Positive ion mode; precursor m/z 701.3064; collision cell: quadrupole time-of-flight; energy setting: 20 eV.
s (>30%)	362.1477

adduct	[2M+Na]+
formula	C19H21N3O3
